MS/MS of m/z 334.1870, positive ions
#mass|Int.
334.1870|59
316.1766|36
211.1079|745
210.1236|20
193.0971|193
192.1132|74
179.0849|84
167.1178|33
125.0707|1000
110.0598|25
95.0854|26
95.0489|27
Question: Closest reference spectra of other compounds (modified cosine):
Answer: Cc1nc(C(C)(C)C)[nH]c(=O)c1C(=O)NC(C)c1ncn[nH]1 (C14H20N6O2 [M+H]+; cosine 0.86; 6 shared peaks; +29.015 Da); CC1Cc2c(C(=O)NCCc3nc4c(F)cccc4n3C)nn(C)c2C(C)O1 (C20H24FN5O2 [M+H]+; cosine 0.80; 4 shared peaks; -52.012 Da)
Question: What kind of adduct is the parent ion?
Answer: [M+H]+
Question: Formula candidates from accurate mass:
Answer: C16H31NO2S2 (+0.3 ppm), C14H25F2N5S (-0.4 ppm), C16H23N5O3 (-1.1 ppm), C11H23F4N5O2 (+2.8 ppm), C16H26ClF2N3 (+4.2 ppm); 13 CHNOPSFCl formulas within 5 ppm
Question: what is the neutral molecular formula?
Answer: C16H23N5O3
Question: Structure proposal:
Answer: CC1=NNC(=O)C1CCNC(=O)c1nn(C)c2c1CC(C)OC2C
Question: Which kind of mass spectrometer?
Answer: Orbitrap ID-X
Question: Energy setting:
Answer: NCE 30
